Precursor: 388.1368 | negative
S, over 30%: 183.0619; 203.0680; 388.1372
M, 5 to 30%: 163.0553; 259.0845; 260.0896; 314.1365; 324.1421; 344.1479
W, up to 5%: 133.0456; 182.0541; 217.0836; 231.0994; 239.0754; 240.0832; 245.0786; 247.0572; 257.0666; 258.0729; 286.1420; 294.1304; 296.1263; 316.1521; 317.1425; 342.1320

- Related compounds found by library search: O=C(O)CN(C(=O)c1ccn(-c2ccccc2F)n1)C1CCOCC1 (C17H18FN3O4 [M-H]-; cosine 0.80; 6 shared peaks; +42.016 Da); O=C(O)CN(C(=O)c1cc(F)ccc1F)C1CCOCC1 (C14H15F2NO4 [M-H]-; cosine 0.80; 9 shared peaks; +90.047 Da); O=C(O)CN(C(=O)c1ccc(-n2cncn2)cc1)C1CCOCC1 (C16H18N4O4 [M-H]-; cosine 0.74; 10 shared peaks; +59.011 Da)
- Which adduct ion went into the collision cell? [M-H]-
- Based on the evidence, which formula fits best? C21H21F2NO4
- Looking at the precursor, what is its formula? C21H20F2NO4-
- Main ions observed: 260.0896 C15H12F2NO-, 203.0680 C13H9F2-, 183.0619 C13H8F-
- SMILES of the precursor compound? Cc1cc(F)ccc1-c1ccc(C(=O)N(CC(=O)O)C2CCOCC2)cc1F
- Which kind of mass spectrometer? Bruker timsTOF Pro 2
- Collision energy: stepped 20/40/60 eV
- CCS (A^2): 199.8
